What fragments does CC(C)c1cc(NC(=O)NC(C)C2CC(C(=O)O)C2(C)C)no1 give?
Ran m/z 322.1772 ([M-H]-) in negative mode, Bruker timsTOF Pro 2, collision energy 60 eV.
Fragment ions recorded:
Abundant, > 30 %: 170.1186 [C9H16NO2-] | Less abundant, 5–30 %: 71.0141 [C3H3O2-] 110.0604 [C6H8NO-] | Low abundance, ≤ 5 %: 99.0469 [C5H7O2-] 152.1078 [C9H14NO-]
